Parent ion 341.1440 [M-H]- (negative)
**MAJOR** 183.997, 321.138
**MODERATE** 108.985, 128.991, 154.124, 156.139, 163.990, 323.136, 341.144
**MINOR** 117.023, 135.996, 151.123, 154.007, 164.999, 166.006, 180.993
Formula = C17H24ClFN2O2
Fragments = 321.138 C17H22ClN2O2-, 183.997 C8H4ClFNO-, 156.139 C9H18NO-, 128.991 C6H3ClF-, 108.985 C6H2Cl-
Neutral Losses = FH (hydrogen fluoride) to 321.138
Name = N-[(4-chloro-2-fluorophenyl)methyl]-3-(hydroxymethyl)-3-(propan-2-yl)piperidine-1-carboxamide
Smiles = C1N(C(=O)NCc2ccc(Cl)cc2F)CCCC1(CO)C(C)C
Instrument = Bruker timsTOF Pro 2
Collision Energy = 20/40/60 eV combined
Ccs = 181.9
